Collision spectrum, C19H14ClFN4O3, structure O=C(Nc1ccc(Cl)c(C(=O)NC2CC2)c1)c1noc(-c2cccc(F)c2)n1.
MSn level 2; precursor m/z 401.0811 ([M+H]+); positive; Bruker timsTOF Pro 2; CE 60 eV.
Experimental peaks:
m/z=95.0298 | int=8
m/z=96.9840 | int=3
m/z=123.0249 | int=5
m/z=123.9951 | int=100
m/z=151.9902 | int=11
m/z=179.9871 | int=41
